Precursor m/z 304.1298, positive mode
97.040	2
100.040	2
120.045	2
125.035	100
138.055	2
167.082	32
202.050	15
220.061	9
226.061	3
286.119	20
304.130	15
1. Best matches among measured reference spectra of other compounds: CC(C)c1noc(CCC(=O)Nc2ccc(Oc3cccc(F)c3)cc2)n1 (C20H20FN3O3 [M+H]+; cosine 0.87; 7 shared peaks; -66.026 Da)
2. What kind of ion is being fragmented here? [M+H]+
3. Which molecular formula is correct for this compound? C15H17N3O4
4. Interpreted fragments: 286.119 C15H16N3O3+; 167.082 C8H11N2O2+; 125.035 C5H5N2O2+
5. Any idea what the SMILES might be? CC(C)c1noc(CCC(=O)Nc2cccc(C(=O)O)c2)n1
6. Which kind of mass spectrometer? Bruker timsTOF Pro 2
7. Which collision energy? 20 eV
8. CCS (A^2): 176.1
